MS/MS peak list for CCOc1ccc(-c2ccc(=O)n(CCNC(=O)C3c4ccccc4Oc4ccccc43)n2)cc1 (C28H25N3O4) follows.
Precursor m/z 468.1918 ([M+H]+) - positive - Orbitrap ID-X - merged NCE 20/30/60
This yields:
ABUNDANT: 181.0647
LESS ABUNDANT: 243.1129 / 252.1019 / 468.1911
